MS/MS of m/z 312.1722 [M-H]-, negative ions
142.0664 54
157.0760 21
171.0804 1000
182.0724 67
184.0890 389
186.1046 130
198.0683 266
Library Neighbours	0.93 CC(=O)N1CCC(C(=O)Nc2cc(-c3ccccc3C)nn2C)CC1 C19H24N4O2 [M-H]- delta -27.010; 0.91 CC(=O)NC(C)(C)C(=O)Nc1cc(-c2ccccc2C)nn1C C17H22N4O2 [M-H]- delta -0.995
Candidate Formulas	C18H23N3O2 (+1.4 ppm), C13H26F3N3S (-1.5 ppm), C15H27ClF3N (+3.4 ppm); 25 CHNOPSFCl formulas within 10 ppm
Formula	C18H23N3O2
Precursor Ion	C18H22N3O2-
Fragments	198.0683 C11H8N3O-; 186.1046 C11H12N3-; 184.0890 C11H10N3-
Smiles	c1c(-c2ccccc2C)nn(C)c1NC(=O)CC1CCOCC1
Instrument	Bruker timsTOF Pro 2
Collision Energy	60 eV
Ccs	186.9
